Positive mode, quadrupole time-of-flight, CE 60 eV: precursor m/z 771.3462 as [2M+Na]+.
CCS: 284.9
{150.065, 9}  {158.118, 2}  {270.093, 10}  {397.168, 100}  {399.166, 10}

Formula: C19H26N4O2S. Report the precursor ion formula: C38H52N8NaO4S2+. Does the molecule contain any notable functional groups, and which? amide; methoxy; thioether; benzene ring; piperidine. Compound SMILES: COCCn1cnnc1SCC(=O)N1CCC(Cc2ccccc2)CC1.
